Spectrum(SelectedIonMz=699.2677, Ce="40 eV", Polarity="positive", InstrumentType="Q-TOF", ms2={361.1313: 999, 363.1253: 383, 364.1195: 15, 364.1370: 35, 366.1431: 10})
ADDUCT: [2M+Na]+
FORMULA: C17H23ClN2O3
